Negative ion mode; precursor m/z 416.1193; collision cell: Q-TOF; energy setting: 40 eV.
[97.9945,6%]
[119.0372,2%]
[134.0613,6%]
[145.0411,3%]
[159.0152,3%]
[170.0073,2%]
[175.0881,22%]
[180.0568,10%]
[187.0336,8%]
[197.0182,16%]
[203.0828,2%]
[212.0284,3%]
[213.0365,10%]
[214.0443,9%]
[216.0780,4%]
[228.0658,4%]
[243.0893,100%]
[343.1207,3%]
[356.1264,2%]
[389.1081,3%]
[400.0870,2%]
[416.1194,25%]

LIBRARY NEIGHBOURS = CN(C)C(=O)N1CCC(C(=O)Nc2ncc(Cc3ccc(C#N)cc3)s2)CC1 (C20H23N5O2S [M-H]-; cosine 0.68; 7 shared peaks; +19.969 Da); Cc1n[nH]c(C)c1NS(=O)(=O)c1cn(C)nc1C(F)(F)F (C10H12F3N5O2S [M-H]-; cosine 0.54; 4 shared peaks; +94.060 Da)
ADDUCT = [M-H]-
NEUTRAL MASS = 417.1259
FORMULA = C22H19N5O2S
SMILES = Cc1noc2nc(C(C)C)cc(C(=O)Nc3ncc(Cc4ccc(C#N)cc4)s3)c12
